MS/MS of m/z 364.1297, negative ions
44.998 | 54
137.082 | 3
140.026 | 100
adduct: [M+Cl]-
candidate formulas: C17H22F3NO2 (+0.1 ppm), C12H28FN3O2S2 (-1.2 ppm), C12H20FN7O3 (-2.6 ppm), C20H21F2NO (+3.6 ppm); 20 CHNOPSFCl formulas within 5 ppm
formula: C17H22F3NO2
groups: amide, alcohol, benzene ring, trifluoromethyl
smiles: O=C(CC1CCCCC1)NCC(O)c1ccc(C(F)(F)F)cc1
instrument: Orbitrap ID-X
collision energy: NCE 60%
